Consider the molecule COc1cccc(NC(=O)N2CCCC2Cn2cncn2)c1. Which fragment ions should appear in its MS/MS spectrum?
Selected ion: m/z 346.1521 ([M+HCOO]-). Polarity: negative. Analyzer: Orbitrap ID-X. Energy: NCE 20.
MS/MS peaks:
mz,intensity,formula
68.025,999,C2H2N3-
300.146,849,C15H18N5O2-
122.061,162,C7H8NO-
177.077,87,C8H9N4O-
44.998,84,
231.113,61,C13H15N2O2-
